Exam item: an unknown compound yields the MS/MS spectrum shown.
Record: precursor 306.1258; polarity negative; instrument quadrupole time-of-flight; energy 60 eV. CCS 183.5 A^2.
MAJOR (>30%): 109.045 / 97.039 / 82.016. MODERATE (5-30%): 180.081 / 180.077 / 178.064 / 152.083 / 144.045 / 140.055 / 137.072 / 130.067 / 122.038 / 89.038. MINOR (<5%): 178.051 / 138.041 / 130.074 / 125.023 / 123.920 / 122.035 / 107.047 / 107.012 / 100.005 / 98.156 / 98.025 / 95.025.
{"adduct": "[M-H]-", "formula": "C15H18FN3O3", "smiles": "Cn1nc(C(=O)NC(C)(CO)Cc2ccccc2F)cc1O"}
